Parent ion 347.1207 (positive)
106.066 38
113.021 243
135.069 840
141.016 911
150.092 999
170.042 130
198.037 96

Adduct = [M+H]+
Neutral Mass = 346.1129
Candidate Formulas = C18H16F2N2O3 (+1.5 ppm), C15H21Cl2FN4 (+2.0 ppm), C12H18F4N2O5 (-5.1 ppm); 88 CHNOPSFCl formulas within 10 ppm
Formula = C18H16F2N2O3
Precursor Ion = C18H17F2N2O3+
Smiles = CN(C(=O)CNC(=O)c1cc(F)cc(F)c1)c1ccc2c(c1)CCO2
Instrument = Bruker timsTOF Pro 2
Collision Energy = 20/40/60 eV combined
Ccs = 183.2
